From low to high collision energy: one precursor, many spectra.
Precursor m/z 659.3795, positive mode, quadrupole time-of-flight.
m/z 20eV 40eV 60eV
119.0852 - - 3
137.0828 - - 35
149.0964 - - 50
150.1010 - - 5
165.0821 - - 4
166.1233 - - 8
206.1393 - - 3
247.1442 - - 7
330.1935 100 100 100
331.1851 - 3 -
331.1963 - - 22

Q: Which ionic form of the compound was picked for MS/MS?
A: [2M+H]+
Q: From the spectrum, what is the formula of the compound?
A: C17H23N5O2
Q: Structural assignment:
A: COc1ccc(C)cc1CCNC(=O)C1Cn2c(C)nnc2CN1
